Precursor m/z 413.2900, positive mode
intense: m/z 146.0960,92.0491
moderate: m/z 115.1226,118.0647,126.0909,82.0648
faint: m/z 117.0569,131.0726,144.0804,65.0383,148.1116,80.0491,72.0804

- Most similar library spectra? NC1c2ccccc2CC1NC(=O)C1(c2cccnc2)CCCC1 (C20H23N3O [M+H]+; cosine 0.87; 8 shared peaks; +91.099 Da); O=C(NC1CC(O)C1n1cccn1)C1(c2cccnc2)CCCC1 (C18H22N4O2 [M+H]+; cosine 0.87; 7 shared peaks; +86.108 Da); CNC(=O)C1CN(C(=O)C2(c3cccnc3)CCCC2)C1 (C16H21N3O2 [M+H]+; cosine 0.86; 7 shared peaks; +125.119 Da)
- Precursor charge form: [M+H]+
- What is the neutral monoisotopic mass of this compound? 412.2838
- Composition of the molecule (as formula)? C24H36N4O2
- Propose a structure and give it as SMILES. C1CCC(C(=O)N2CCC(CC(=O)N3CCN(CC)CC3)CC2)(c2cccnc2)C1
- Instrument: Orbitrap ID-X
- Collision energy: 60% (normalized)
